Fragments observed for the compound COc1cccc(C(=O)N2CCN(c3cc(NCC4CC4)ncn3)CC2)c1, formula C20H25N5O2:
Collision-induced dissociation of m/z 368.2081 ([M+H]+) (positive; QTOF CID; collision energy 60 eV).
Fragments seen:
(77.039 374) = C6H5+
(79.055 31) = C6H7+
(92.026 224) = C4H2N3+
(107.050 764) = C7H7O+
(121.029 31) = C7H5O2+
(123.066 61) = C5H7N4+
(135.046 999)
(149.085 76)
(161.083 46) = C8H9N4+
(163.098 37) = C8H11N4+
(177.114 57) = C9H13N4+
(178.109 36) = C8H12N5+
(188.071 104) = C11H10NO2+
(190.110 32) = C9H12N5+
(204.103 179) = C12H14NO2+
(232.156 125) = C12H18N5+
CCS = 196.1
